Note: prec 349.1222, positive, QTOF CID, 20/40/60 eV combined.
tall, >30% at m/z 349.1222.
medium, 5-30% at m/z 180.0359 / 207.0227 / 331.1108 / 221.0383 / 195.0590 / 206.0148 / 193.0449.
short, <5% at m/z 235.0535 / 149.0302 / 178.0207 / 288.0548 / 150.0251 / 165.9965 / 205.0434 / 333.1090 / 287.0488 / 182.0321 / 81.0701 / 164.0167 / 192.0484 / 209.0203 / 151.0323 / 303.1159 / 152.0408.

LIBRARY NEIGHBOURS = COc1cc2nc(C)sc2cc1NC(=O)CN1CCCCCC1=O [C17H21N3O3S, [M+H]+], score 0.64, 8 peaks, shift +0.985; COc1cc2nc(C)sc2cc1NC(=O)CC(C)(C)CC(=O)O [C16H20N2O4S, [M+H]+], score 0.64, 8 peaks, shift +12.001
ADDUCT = [M+H]+
CANDIDATE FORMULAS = C16H18FN4O2P (-0.6 ppm), C17H20N2O4S (+1.6 ppm), C10H14F6N6O (+4.6 ppm); 93 CHNOPSFCl formulas within 10 ppm
FORMULA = C17H20N2O4S
FRAGMENTS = 331.1108 C17H19N2O3S+; 235.0535 C11H11N2O2S+; 221.0383 C10H9N2O2S+; 206.0148 C9H6N2O2S+; 195.0590 C9H11N2OS+; 193.0449 C9H9N2OS+; 180.0359 C8H8N2OS+
SMILES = c1(C)nc2cc(OC)c(NC(=O)CC3(C(=O)O)CCCC3)cc2s1
